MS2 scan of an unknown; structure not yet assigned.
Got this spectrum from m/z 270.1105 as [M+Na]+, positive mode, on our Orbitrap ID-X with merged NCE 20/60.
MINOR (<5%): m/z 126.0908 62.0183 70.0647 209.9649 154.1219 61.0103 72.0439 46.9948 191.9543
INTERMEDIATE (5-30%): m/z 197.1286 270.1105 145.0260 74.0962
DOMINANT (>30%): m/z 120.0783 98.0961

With [M+Na]+ as the ion type, we get M = 270.1105 - 22.9892 = 247.1213.
4 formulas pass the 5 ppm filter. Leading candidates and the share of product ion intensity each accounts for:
C7H17N7OS -1.0 ppm, 82%
C14H17NO3 +1.8 ppm, 85%
C12H19F2NS +2.6 ppm, 78%
C11H18FNO4 -2.9 ppm, 78%
The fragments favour C14H17NO3 (+1.8 ppm; RDBE 7).
Observed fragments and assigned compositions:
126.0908 C7H12NO+, loss of C7H5NaO2
120.0783 C6H11NNa+, loss of C8H6O3
98.0961 C6H12N+, loss of C8H5NaO3
70.0647 C4H8N+, loss of C10H9NaO3
Bond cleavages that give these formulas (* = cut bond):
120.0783 *N1CCCCC1(*)C
98.0961 *N1CCCCC1(*)C
Compound: CC1(C(=O)O)CCCCN1C(=O)c1ccccc1; Formula: C14H17NO3
